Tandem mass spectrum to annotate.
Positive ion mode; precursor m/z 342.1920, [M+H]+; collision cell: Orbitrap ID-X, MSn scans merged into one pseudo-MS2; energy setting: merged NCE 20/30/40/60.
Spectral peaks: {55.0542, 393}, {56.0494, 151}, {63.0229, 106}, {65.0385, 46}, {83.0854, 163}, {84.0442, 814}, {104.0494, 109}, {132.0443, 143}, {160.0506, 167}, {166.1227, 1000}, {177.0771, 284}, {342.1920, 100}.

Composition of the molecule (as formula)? C18H23N5O2. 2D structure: C1CCCCC1N1CC(NC(=O)c2ccc3c(c2)nnn3C)CC1=O.
